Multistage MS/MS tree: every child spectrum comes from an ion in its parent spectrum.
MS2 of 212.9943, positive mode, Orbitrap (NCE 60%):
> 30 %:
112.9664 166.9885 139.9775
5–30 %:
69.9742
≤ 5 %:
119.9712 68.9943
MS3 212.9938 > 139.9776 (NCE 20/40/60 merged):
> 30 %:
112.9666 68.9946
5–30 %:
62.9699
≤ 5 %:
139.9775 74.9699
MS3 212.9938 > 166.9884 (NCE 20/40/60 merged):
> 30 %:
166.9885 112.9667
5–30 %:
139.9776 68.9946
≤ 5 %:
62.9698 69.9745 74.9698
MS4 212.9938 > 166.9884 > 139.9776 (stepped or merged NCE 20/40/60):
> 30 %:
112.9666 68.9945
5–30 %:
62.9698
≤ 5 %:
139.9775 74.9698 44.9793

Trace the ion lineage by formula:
C5H4F3N2O2S+ -(CH2O2)-> C4H2F3N2S+ -(CHN)-> C3HF3NS+
1. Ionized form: [M+H]+
2. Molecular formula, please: C5H3F3N2O2S
3. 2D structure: Nc1nc(C(=O)O)c(C(F)(F)F)s1
